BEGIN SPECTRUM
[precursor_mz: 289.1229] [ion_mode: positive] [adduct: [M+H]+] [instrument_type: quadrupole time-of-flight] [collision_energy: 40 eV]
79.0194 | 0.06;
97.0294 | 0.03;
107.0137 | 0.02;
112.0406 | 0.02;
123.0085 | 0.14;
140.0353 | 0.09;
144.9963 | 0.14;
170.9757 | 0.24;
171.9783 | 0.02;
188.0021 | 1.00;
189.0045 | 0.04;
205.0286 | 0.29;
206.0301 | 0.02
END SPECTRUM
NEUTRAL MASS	288.1144
PRECURSOR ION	C12H21N2O4S+
FRAGMENTS	205.0286 C6H9N2O4S+; 188.0021 C6H6NO4S+; 170.9757 C6H3O4S+
FORMULA	C12H20N2O4S
RDBE	4
GROUPS	amide, sulfonamide, furan
SMILES	Cc1oc(C(=O)NC(C)C(C)(C)C)cc1S(N)(=O)=O
